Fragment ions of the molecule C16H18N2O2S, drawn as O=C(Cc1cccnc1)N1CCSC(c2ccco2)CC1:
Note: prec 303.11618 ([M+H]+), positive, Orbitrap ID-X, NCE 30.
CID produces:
79.05409 7 C6H7+
90.03707 9 C3H8NS+
92.04940 5 C6H6N+
94.06508 4 C6H8N+
107.04902 100 C7H7O+
120.04434 62 C7H6NO+
209.07450 82 C10H13N2OS+
303.11674 17 C16H19N2O2S+
